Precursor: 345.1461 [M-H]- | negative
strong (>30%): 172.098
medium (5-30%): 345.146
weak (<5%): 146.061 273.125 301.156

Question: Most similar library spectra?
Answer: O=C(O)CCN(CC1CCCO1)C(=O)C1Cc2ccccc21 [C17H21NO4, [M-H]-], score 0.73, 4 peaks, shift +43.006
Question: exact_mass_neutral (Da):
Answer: 346.1529
Question: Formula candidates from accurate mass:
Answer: C9H24F2N8S2 (+0.1 ppm), C18H22N2O5 (+1.5 ppm), C19H18N6O (-2.4 ppm), C14H28ClFO6 (-7.1 ppm), C13H20F2N6O3 (-9.0 ppm); 68 CHNOPSFCl formulas within 10 ppm
Question: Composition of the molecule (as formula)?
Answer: C18H22N2O5
Question: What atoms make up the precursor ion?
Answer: C18H21N2O5-
Question: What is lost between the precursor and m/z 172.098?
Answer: C10H7NO2
Question: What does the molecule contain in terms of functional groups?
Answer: carboxylic acid; amide; lactam; benzene ring
Question: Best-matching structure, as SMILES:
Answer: C1(=O)NCC(C(=O)N(CCC(=O)O)C2CCOCC2)c2ccccc21
Question: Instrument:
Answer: Bruker timsTOF Pro 2
Question: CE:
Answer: 20 eV
Question: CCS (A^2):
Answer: 184.6
